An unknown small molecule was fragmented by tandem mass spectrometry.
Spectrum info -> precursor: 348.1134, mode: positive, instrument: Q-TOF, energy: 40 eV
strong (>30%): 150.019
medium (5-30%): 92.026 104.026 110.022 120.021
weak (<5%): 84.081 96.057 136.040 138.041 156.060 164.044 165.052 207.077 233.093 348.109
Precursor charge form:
[M+H]+
Molecular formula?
C15H17N5O3S
Deduced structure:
c1(C(=O)N2CCCN(c3nc(C)ns3)CC2)ccc([N+](=O)[O-])cc1
